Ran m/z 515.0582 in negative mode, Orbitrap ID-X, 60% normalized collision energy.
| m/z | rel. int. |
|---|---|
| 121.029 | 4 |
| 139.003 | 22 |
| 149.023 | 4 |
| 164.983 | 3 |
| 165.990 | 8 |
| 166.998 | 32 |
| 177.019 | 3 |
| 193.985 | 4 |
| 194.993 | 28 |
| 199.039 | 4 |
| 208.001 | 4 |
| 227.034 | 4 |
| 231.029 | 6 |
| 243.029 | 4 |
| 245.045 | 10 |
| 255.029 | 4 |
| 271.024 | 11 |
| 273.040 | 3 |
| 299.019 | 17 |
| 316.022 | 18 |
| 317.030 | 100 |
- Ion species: [M+Cl]-
- So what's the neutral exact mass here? 480.0904
- Empirical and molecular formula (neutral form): C21H20O13
- Parent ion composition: C21H20ClO13-
- Which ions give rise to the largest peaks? 317.030 C15H9O8-; 316.022 C15H8O8-; 299.019 C15H7O7-; 271.024 C14H7O6-; 255.029 C14H7O5-; 208.001 C9H4O6-; 149.023 C8H5O3-
- To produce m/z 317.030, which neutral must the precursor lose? C6H11ClO5
- Class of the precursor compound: Flavonoids
- Inferred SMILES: O=c1c(O)c(-c2ccc(O)c(O)c2)oc2c(OC3OC(CO)C(O)C(O)C3O)c(O)cc(O)c12
- Identified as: Gossypin
